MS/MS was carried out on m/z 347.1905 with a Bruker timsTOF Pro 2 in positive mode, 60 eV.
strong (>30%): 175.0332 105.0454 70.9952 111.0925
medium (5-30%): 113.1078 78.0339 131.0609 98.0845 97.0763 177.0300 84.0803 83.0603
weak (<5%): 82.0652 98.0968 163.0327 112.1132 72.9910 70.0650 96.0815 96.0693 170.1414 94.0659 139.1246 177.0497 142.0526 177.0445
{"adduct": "[M+H]+", "formula": "C18H26N4OS", "smiles": "CC(C)(O)CN1CCN(Cc2csc(-c3ccccn3)n2)CC1C"}
